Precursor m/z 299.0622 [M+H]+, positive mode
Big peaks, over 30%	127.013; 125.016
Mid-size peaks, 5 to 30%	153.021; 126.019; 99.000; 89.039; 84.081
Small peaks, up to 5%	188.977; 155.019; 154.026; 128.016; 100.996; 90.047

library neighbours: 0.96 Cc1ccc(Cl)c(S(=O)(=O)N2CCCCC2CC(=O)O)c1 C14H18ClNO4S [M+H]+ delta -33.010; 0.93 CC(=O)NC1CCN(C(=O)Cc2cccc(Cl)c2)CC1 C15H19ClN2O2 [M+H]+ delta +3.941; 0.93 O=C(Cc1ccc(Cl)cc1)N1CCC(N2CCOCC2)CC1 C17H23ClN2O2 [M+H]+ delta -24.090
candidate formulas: C13H15ClN2O2S (+2.2 ppm), C7H15F4N2O2PS (+7.1 ppm), C15H13ClF2O2 (-7.7 ppm), C5H14Cl2F2N6O2 (+8.7 ppm); 63 CHNOPSFCl formulas within 10 ppm
formula: C13H15ClN2O2S
precursor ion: C13H16ClN2O2S+
fragments: 125.016 C7H6Cl+, 89.039 C7H5+, 84.081 C5H10N+
groups: nitrile; sulfonamide; benzene ring; aryl chloride
smiles: Cc1ccc(Cl)c(S(=O)(=O)N(C)C2(C#N)CCC2)c1
instrument: Bruker timsTOF Pro 2
collision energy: 40 eV
ccs: 172.2
